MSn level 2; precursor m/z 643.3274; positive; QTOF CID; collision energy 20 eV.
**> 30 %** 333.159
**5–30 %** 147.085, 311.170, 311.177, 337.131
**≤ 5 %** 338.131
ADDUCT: [2M+Na]+
FORMULA: C19H22N2O2
